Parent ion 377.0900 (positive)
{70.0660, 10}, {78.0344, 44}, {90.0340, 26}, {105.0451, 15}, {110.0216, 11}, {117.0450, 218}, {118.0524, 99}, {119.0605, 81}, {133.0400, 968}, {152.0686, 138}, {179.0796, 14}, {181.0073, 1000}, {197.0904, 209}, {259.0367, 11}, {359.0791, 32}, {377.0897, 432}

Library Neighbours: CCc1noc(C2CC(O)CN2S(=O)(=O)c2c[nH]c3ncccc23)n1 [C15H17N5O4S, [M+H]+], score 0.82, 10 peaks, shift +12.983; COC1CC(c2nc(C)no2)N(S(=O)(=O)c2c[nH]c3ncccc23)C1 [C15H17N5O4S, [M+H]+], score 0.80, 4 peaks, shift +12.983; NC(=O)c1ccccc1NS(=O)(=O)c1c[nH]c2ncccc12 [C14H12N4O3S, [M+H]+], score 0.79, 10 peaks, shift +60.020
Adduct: [M+H]+
Candidate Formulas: C14H15F3N4O3S (+2.7 ppm), C14H27ClFO2PS2 (-9.4 ppm), C14H18F5O4P (-9.5 ppm); 168 CHNOPSFCl formulas within 10 ppm
Formula: C14H15F3N4O3S
Fragments: 197.0904 C7H12F3N2O+; 152.0686 C6H9F3N+; 119.0605 C7H7N2+; 118.0524 C7H6N2+; 117.0450 C7H5N2+
Smiles: C(N1CCCC(NS(=O)(=O)c2c[nH]c3ncccc23)C1=O)C(F)(F)F
Instrument: Bruker timsTOF Pro 2
Collision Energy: 20/40/60 eV combined
Ccs: 178.9
